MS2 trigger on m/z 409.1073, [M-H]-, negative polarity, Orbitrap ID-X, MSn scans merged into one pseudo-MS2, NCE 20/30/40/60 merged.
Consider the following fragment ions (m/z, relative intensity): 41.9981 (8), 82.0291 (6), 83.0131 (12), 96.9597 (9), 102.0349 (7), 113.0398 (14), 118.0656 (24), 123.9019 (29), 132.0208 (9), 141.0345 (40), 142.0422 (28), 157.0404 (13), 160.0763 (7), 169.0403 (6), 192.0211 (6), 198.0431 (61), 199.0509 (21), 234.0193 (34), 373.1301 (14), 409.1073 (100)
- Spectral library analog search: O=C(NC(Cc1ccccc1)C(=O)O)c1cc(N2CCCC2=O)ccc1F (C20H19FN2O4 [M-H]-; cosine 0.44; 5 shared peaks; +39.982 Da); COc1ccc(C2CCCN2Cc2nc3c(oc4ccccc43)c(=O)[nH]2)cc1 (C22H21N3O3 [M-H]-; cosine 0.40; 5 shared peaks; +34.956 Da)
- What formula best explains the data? C21H19ClN4O3
- Annotate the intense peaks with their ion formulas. 373.1301 C21H17N4O3-, 199.0509 C11H7N2O2-, 160.0763 C10H10NO-, 157.0404 C9H5N2O-, 141.0345 C10H5O-, 118.0656 C8H8N-, 102.0349 C7H4N-, 41.9981 CNO-
- Annotated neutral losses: ClH (hydrogen chloride) to 373.1301
- Report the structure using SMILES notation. CC(=O)Nc1cccc(C(C)=NNC(=O)c2c(-c3ccccc3Cl)noc2C)c1
